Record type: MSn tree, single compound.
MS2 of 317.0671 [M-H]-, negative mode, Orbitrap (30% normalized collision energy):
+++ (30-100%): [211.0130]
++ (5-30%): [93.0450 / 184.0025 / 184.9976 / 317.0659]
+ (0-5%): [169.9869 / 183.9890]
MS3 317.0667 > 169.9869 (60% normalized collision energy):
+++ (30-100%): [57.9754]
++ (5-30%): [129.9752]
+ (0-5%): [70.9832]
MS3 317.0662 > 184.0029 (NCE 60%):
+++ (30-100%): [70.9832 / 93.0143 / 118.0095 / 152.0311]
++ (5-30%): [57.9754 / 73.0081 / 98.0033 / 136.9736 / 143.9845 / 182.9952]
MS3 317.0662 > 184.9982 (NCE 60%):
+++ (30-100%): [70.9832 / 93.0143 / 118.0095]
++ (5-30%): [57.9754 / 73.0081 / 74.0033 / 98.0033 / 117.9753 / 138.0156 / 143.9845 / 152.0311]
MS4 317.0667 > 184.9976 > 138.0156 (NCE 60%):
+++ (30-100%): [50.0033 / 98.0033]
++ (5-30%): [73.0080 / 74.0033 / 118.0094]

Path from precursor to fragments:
C15H11F2N4S- -(C8H9N3)-> C7H2F2NS-
C15H11F2N4S- -(C7H7N3)-> C8H4F2NS-
C15H11F2N4S- -(C8H8N2)-> C7H3F2N2S- -(HNS)-> C7H2F2N-
Question: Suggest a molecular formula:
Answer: C15H12F2N4S
Question: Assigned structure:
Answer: Fc1cc(F)c2nc(NC3CN(c4ccccn4)C3)sc2c1
